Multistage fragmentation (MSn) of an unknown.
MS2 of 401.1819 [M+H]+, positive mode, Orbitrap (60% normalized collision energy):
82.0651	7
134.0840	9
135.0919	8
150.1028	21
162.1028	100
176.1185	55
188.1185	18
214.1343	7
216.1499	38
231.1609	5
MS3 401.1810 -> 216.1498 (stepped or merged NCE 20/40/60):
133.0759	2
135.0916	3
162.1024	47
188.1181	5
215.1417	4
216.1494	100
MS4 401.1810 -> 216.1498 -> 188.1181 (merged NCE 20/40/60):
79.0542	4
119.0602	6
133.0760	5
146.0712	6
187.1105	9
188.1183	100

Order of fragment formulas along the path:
C21H26FN4OS+ -(C8H8FNOS)-> C13H18N3+ -(C2H4)-> C11H14N3+
1. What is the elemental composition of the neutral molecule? C21H25FN4OS
2. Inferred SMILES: O=C(CSc1ccc(F)cc1)NC1CCN(c2cc3c(nn2)CCCC3)CC1
